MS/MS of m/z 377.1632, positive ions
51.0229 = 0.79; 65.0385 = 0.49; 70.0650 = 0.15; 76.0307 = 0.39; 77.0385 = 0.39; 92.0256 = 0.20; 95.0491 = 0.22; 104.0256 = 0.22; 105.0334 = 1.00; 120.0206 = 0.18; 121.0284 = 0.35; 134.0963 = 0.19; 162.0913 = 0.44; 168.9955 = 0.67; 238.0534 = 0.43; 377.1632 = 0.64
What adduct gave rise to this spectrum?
[M+H]+
Formula:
C18H24N4O3S
Major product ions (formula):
238.0534 C11H12NO3S+, 168.9955 C7H5O3S+, 162.0913 C10H12NO+, 105.0334 C7H5O+, 51.0229 C4H3+
Any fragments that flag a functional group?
105.0334 = benzoyl, 77.0385 = phenyl, 70.0650 = pyrrolinium (proline/pyrrolidine immonium)
What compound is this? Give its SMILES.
N(CCCc1cnn(C)c1)C(=O)c1cccc(S(=O)(=O)N2CCCC2)c1
Instrument:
Orbitrap ID-X, MSn scans merged into one pseudo-MS2
CE:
merged NCE 20/40/45/60
